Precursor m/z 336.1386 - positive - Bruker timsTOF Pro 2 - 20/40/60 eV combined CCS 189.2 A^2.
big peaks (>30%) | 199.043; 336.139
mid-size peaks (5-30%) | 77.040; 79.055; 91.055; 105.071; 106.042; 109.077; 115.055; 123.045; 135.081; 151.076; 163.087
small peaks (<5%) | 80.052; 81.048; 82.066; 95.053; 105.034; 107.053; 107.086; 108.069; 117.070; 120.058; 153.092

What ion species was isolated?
[M+H]+
neutral_monoisotopic_mass:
335.1304
Precursor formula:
C16H22N3O3S+
Major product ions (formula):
199.043 C9H11O3S+, 135.081 C9H11O+, 109.077 C6H9N2+, 91.055 C7H7+, 79.055 C6H7+
Annotation, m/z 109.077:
C6H9N2+
Neutral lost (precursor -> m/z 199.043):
C7H11N3
Indicative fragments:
77.040 = phenyl
Suggest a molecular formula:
C16H21N3O3S
RDBE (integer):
8
Identify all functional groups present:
sulfonamide, benzene ring, pyrazole
Resolved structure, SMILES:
N1(S(=O)(=O)c2ccc(OCC)c(C)c2)Cc2c[nH]nc2C(C)C1
Identify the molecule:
5-(4-ethoxy-3-methylbenzenesulfonyl)-7-methyl-2H,4H,5H,6H,7H-pyrazolo[4,3-c]pyridine
